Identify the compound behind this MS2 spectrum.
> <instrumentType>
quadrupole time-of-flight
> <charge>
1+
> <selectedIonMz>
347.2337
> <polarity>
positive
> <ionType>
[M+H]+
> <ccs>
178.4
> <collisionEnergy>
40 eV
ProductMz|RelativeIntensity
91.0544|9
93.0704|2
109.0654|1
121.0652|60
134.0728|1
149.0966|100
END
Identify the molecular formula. C20H30N2O3. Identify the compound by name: 1-[4-(2-hydroxycyclopentyl)piperazin-1-yl]-2-(2-methoxyphenyl)-2-methylpropan-1-one. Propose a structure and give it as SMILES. COc1ccccc1C(C)(C)C(=O)N1CCN(C2CCCC2O)CC1.
